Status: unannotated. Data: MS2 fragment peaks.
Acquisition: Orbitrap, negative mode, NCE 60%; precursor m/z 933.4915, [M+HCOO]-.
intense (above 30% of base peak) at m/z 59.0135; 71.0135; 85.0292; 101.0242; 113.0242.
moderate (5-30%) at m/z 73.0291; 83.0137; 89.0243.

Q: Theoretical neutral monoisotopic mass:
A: 888.4930
Q: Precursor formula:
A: C42H77O22-
Q: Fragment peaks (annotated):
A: 113.0242 C5H5O3-; 101.0242 C4H5O3-; 89.0243 C3H5O3-; 85.0292 C4H5O2-; 83.0137 C4H3O2-; 73.0291 C3H5O2-; 71.0135 C3H3O2-; 59.0135 C2H3O2-
Q: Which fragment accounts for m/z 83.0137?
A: C4H3O2-
Q: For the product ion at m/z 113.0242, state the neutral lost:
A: C37H72O19
Q: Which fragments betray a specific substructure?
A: 113.0242 = hexuronic-acid or hexose ring fragment, 59.0135 = acetate or sugar cross-ring ion
Q: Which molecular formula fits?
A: C41H76O20
Q: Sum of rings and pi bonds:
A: 4
Q: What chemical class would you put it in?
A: Fatty Acyls / Fatty acyl glycosides
Q: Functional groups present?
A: ester, alcohol, methoxy, glycoside, long alkyl chain
Q: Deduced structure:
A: COC(=O)CC(CCCCCCCCCCCC(CCCCCC(C)OC1OC(CO)C(O)C(O)C1O)OC1OC(CO)C(O)C(O)C1O)OC1OC(CO)C(O)C(O)C1O
Q: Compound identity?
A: methyl 3,15,21-tris[[3,4,5-trihydroxy-6-(hydroxymethyl)oxan-2-yl]oxy]docosanoate
